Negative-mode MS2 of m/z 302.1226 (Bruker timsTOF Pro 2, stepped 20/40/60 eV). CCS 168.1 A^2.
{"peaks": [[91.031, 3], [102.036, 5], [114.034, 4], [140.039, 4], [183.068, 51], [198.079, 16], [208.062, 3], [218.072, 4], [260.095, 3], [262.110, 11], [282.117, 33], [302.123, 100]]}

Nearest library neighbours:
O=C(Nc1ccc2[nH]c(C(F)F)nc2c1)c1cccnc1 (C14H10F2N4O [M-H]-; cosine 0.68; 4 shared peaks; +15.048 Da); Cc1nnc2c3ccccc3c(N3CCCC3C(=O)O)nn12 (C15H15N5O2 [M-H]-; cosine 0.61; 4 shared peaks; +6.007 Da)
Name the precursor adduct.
[M-H]-
Anyone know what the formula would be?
C15H15F2N5
Losses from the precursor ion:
FH (hydrogen fluoride) to 282.117
Functional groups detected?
benzene ring
Annotation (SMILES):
Cc1nnc2c3ccccc3c(NC3CCC(F)(F)C3)nn12
Name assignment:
N-(3,3-difluorocyclopentyl)-3-methyl-[1,2,4]triazolo[3,4-a]phthalazin-6-amine
